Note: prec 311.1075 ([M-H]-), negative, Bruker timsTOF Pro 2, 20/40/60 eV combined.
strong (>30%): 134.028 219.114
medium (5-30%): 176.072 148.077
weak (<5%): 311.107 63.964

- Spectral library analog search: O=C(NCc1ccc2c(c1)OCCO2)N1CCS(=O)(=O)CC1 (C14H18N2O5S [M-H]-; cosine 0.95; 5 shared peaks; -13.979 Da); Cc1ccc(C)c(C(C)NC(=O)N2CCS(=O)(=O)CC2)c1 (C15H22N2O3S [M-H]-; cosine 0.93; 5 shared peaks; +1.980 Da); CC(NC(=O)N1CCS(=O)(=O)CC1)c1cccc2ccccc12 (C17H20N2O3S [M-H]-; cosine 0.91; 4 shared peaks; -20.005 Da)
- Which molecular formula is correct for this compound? C14H20N2O4S
- Ion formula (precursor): C14H19N2O4S-
- Annotate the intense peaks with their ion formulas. 219.114 C12H15N2O2-; 176.072 C10H10NO2-; 148.077 C9H10NO-; 134.028 C4H8NO2S-; 63.964 O2S-
- Best-matching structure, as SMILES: COc1cc(C)cc(CNC(=O)N2CCS(=O)(=O)CC2)c1
